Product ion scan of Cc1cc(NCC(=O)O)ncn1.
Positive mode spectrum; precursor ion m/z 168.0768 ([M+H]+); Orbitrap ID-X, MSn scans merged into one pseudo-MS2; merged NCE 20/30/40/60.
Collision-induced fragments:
+++ > 30 %: [122.071 / 168.077]
++ 5–30 %: [42.034 / 54.034 / 95.060]
+ ≤ 5 %: [68.049 / 94.052]
